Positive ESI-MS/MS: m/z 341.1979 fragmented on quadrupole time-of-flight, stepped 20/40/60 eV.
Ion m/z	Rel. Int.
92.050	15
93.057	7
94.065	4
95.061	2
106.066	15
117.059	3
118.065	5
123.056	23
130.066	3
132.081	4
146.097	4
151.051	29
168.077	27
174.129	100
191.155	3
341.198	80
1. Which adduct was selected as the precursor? [M+H]+
2. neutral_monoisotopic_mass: 340.1899
3. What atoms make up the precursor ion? C19H25N4O2+
4. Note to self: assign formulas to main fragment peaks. 174.129 C12H16N+, 168.077 C7H10N3O2+, 151.051 C7H7N2O2+, 123.056 C6H7N2O+, 118.065 C8H8N+, 106.066 C7H8N+, 93.057 C6H7N+, 92.050 C6H6N+
5. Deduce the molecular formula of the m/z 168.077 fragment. C7H10N3O2+
6. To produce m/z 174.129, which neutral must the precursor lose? C7H9N3O2
7. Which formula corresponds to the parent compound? C19H24N4O2
8. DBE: 10
9. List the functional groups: amide, pyridine
10. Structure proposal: Cc1nc(C(=O)NC(c2cccnc2)C2CCCCC2)c(=O)[nH]c1C
